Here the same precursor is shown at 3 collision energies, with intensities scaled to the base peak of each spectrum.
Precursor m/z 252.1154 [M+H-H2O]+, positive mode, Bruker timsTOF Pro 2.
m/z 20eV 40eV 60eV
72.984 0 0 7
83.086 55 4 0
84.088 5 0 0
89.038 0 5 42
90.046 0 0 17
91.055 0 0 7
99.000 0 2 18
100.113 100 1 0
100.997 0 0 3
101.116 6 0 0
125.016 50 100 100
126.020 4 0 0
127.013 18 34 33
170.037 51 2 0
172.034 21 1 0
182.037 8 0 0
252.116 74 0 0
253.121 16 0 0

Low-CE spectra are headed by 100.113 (C6H14N+); high-CE spectra are headed by 125.016 (C7H6Cl+).
fragments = 170.037 C8H9ClNO+; 125.016 C7H6Cl+; 100.113 C6H14N+; 90.046 C7H6+; 89.038 C7H5+; 83.086 C6H11+
formula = C14H20ClNO2
smiles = CC(C)CC(O)CNC(=O)Cc1ccccc1Cl
